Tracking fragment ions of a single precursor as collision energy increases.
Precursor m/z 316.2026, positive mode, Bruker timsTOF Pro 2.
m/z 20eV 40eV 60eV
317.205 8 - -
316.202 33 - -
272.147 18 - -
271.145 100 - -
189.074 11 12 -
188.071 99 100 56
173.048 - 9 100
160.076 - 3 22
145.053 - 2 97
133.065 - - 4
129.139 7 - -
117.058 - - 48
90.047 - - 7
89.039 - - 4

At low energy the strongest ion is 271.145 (C16H19N2O2+), but at high energy 173.048 (C10H7NO2+) outgrows it.
adduct: [M+H]+
fragments: 271.145 C16H19N2O2+; 188.071 C11H10NO2+; 173.048 C10H7NO2+; 160.076 C10H10NO+; 145.053 C9H7NO+; 117.058 C8H7N+
formula: C18H25N3O2
smiles: COc1ccc2[nH]c(C)c(C(=O)NCC(C3CC3)N(C)C)c2c1
